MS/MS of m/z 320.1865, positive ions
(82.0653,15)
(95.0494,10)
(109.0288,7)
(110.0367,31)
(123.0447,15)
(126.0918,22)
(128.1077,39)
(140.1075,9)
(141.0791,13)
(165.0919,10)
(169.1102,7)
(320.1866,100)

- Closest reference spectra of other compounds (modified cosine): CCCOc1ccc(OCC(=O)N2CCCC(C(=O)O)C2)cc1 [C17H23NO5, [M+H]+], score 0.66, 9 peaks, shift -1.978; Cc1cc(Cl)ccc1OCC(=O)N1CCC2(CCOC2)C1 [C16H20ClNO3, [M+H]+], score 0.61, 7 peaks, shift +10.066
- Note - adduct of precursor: [M+H]+
- what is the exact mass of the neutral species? 319.1784
- Write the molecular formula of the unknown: C18H25NO4
- Interpreted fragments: 128.1077 C7H14NO+, 126.0918 C7H12NO+, 110.0367 C6H6O2+
- Connectivity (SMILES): CCCOc1ccc(OCC(=O)N2CCC3(CCOC3)C2)cc1
- Instrument: Bruker timsTOF Pro 2
- CE: 20/40/60 eV combined
- Collision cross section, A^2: 188.3
